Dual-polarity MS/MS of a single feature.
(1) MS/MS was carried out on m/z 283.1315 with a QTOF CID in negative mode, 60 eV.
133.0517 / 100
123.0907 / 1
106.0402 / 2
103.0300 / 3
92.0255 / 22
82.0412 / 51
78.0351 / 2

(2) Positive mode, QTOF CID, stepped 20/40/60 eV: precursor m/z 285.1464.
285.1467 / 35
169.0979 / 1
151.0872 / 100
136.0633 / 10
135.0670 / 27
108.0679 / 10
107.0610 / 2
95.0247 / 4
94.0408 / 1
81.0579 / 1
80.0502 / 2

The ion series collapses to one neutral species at 284.1388 from 283.1315 as [M-H]-; 284.1391 from 285.1464 as [M+H]+.
formula: C14H16N6O
fragments: from the [M+H]+ precursor, 151.0872 C8H11N2O+, 135.0670 C6H7N4+, 108.0679 C6H8N2+, 95.0247 C4H3N2O+
smiles: CC(C)(C)c1cc(C(=O)Nc2ccnc3ccnn23)[nH]n1
name: 3-tert-butyl-N-{pyrazolo[1,5-a]pyrimidin-7-yl}-1H-pyrazole-5-carboxamide
